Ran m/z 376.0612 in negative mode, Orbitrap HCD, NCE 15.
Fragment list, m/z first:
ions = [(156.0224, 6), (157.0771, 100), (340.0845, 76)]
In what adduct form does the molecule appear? [M+Cl]-. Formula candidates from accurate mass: C11H13ClFN9O (+0.7 ppm), C18H16ClN3O2 (-3.8 ppm), C14H12ClN9 (+4.0 ppm); 39 CHNOPSFCl formulas within 5 ppm. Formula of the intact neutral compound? C18H16ClN3O2. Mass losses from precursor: ClH (hydrogen chloride) to 340.0845. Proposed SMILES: N(C(=O)Nc1cc(C)nc2ccccc12)c1cc(Cl)ccc1OC.
